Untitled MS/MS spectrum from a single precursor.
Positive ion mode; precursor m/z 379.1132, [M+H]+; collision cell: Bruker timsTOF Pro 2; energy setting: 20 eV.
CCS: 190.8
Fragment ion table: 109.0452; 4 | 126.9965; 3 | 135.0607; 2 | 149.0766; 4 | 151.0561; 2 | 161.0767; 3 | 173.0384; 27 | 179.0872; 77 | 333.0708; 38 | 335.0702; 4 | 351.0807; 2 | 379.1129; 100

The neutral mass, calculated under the [M+H]+ assumption, is 379.1132 - 1.0073 = 378.1059 Da.
Accurate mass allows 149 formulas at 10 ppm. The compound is C18H19FN2O4S (+2.6 ppm, 10 rings plus double bonds).
Reading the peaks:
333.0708 C16H14FN2O3S+, loss of ethanol (C2H6O)
179.0872 C11H12FO+, loss of C7H8N2O3S
149.0766 C10H10F+, loss of C8H10N2O4S
109.0452 C7H6F+, loss of C11H14N2O4S; fluorobenzyl
Name: ethyl 2-[4-(4-fluorophenyl)oxane-4-amido]-1,3-thiazole-4-carboxylate; Formula: C18H19FN2O4S; SMILES: CCOC(=O)c1csc(NC(=O)C2(c3ccc(F)cc3)CCOCC2)n1
